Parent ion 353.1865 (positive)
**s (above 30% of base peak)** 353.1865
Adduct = [M+H]+
Formula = C21H24N2O3
Instrument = Orbitrap ID-X
Collision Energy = NCE 20
